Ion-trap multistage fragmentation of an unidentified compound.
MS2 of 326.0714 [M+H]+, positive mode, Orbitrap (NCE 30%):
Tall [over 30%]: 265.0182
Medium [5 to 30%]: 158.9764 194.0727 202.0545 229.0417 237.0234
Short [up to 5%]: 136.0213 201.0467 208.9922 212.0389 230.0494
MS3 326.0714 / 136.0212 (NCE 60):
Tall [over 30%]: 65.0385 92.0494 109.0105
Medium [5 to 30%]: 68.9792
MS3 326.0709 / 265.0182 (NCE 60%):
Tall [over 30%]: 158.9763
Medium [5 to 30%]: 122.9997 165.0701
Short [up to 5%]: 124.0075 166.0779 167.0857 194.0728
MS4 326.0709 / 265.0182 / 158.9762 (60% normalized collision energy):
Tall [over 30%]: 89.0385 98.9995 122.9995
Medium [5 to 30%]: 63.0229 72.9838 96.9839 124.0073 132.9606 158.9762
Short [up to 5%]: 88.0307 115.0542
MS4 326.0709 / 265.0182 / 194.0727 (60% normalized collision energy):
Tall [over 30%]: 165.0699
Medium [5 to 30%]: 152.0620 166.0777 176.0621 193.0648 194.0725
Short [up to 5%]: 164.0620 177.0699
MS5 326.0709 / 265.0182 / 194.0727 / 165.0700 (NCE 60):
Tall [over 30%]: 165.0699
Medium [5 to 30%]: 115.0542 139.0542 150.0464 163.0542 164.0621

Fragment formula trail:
C16H18Cl2NO2+, minus C2H7NO gives C14H11Cl2O+, minus C7H6O gives C7H5Cl2+
C16H18Cl2NO2+, minus C2H7NO gives C14H11Cl2O+, minus Cl2H gives C14H10O+, minus CHO gives C13H9+
Formula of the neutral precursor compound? C16H17Cl2NO2. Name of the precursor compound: 2-({3-[(2,4-dichlorobenzyl)oxy]benzyl}amino)ethanol. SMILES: OCCNCc1cccc(OCc2ccc(Cl)cc2Cl)c1.
